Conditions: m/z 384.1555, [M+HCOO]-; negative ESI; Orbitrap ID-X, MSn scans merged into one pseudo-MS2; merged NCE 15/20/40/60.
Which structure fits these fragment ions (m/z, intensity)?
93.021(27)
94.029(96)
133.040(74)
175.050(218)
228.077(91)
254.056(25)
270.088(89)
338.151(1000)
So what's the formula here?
C19H21N3O3
SMILES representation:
CC(=O)Nc1cccc(NC(=O)c2ccnc(OC3CCCC3)c2)c1
